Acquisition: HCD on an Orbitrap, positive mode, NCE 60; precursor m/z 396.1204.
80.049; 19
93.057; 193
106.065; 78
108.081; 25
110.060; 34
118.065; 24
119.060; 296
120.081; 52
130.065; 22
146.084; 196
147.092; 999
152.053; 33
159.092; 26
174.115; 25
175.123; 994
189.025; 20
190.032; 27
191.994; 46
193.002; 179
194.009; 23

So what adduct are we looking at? [M]+. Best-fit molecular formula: C21H22N3OS2+. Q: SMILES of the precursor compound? CCn1c(=Cc2cccc[n+]2CC)sc(=C2Sc3ccccc3N2C)c1=O.
